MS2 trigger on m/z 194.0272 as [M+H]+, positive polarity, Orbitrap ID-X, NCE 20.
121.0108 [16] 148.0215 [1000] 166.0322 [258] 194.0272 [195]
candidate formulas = C7HF2N5 (-0.4 ppm), C9H7NO2S (+0.9 ppm)
formula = C9H7NO2S
fragments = 166.0322 C8H8NOS+, 148.0215 C8H6NS+
groups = carboxylic acid, benzene ring
name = 1,2-Benzisothiazole-3-acetic acid
smiles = O=C(O)Cc1nsc2ccccc12
